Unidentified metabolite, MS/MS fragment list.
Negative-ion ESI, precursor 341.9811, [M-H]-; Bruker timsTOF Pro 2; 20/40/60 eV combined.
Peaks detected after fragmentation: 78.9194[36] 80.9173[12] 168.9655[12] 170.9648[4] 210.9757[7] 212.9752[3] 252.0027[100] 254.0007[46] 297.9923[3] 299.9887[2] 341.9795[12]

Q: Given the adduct [M-H]-, what is the neutral mass? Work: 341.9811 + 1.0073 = 342.9884 Da.
The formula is C13H14BrNO3S (+1.7 ppm, RDBE 7).
Can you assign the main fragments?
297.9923 C12H13BrNOS-, loss of carbon dioxide (CO2)
252.0027 C11H11BrNO-, loss of C2H2O2S
168.9655 C7H6Br-, loss of C6H7NO3S
78.9194 Br-, loss of C13H13NO3S; bromide
Rough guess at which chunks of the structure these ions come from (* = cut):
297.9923 *C1(NC(=O)c2ccc(Br)cc2C)CCSC1
168.9655 *c1ccc(Br)cc1C
Correct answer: Cc1cc(Br)ccc1C(=O)NC1(C(=O)O)CCSC1 with formula C13H14BrNO3S
